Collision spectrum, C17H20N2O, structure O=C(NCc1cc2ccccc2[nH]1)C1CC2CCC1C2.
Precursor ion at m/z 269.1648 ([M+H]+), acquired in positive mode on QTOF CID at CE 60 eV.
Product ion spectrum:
Mass	Relative intensity	label
67.0532	0.07	C5H7+
77.0390	0.13	C6H5+
80.0477	0.02
95.0861	0.21	C7H11+
97.1025	0.02	C7H13+
103.0562	0.29	C8H7+
128.0506	0.17	C9H6N+
130.0653	1.00	C9H8N+
